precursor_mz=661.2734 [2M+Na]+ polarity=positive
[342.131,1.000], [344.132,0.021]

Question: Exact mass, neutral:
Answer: 319.1420
Question: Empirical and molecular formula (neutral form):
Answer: C17H21NO5
Question: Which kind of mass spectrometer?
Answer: Bruker timsTOF Pro 2
Question: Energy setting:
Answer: 40 eV
Question: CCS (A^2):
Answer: 245.7
